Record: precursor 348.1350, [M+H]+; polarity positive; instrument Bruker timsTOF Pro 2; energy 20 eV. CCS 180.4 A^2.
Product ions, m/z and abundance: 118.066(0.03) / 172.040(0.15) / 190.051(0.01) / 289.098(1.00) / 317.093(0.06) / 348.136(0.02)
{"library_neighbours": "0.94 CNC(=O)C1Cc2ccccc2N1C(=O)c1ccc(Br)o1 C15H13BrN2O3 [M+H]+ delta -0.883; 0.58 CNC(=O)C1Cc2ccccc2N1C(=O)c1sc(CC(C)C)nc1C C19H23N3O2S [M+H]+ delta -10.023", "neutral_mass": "347.1270", "formula": "C20H17N3O3", "fragments": "317.093 C19H13N2O3+; 289.098 C18H13N2O2+; 172.040 C10H6NO2+", "smiles": "CNC(=O)C1Cc2ccccc2N1C(=O)c1coc(-c2ccccc2)n1"}
